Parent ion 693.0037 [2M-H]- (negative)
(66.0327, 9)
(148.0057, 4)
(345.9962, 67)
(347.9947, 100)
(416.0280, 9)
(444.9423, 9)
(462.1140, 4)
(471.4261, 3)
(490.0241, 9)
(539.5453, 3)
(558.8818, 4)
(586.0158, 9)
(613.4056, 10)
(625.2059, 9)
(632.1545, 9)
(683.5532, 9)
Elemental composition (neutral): C13H14ClNO4S2
Contained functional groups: carboxylic acid; sulfonamide; benzene ring; thiophene; aryl chloride
Best-matching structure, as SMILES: CCCC(NS(=O)(=O)c1sc2ccccc2c1Cl)C(=O)O
Q: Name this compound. 2-(3-chloro-1-benzothiophene-2-sulfonamido)pentanoic acid
MS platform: Bruker timsTOF Pro 2
Energy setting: stepped 20/40/60 eV
CCS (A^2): 282.6
